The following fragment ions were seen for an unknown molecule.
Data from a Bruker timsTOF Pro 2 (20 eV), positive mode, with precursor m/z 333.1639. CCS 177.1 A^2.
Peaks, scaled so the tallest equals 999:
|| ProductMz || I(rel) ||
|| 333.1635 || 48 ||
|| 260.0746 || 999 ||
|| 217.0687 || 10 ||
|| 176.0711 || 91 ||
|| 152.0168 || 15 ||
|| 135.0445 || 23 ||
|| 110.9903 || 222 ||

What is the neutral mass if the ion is [M+H]+? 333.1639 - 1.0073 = 332.1566 Da.
Of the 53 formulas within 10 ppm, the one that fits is C18H24N2O2S (+2.3 ppm, RDBE 8).
The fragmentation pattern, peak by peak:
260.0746 C14H14NO2S+, loss of diethylamine (C4H11N)
176.0711 C10H10NO2+, loss of C8H15NS
110.9903 C5H3OS+, loss of C13H22N2O
Solution: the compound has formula C18H24N2O2S and SMILES c1cc(OC)cc(C(CNC(=O)c2cccs2)N(CC)CC)c1.
